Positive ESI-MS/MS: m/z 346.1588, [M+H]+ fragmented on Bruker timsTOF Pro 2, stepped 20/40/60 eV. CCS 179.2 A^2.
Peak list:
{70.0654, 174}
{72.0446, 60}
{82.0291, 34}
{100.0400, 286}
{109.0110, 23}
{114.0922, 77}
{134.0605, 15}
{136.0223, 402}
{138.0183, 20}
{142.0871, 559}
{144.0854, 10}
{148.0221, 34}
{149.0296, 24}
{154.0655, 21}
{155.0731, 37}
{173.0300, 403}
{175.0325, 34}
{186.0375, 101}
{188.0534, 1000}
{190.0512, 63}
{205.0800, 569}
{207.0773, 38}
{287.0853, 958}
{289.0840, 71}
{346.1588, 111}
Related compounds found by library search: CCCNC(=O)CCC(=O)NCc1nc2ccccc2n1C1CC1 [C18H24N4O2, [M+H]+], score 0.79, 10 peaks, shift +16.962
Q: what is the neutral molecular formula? C18H23N3O2S
Formula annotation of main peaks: 287.0853 C15H15N2O2S+, 205.0800 C11H13N2S+, 188.0534 C11H10NS+
Structure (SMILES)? C1CC(c2nc3ccccc3s2)N(C(=O)CCC(=O)NCCC)C1
